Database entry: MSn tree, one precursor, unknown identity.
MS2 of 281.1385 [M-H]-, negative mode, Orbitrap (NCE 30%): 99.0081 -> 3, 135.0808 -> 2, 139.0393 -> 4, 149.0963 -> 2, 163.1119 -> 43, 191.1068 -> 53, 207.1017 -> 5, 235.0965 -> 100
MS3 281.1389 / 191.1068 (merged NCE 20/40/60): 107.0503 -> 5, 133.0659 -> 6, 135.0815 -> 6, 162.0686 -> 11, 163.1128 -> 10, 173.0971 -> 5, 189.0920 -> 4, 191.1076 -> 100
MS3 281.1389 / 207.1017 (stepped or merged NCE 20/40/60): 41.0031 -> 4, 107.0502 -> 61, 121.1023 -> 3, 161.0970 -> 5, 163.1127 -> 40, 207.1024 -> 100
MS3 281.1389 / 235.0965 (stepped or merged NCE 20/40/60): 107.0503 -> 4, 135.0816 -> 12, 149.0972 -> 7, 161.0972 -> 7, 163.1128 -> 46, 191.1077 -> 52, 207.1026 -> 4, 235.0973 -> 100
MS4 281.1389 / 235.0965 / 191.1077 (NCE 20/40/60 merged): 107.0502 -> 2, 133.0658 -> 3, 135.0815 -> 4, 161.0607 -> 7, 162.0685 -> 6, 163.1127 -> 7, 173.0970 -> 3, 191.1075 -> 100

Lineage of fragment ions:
C15H21O5-, minus C3H6O3 gives C12H15O2-
C15H21O5-, minus C3H6O2 gives C12H15O3-
C15H21O5-, minus C2H6O gives C13H15O4-, minus CO2 gives C12H15O2-
- Formula: C15H22O5
- SMILES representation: CCOC(=O)C1C2CCC(=O)C2CC(CC)C1C(=O)O
